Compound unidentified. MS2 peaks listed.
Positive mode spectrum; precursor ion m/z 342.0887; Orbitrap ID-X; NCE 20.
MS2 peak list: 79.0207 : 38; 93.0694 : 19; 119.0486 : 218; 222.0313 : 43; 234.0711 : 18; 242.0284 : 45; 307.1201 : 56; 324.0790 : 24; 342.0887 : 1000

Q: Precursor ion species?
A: [M+H]+
Q: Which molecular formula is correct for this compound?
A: C19H16ClNO3
Q: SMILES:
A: Cc1cccc(C(=O)Nc2ccc(-c3ccc(CO)o3)c(Cl)c2)c1
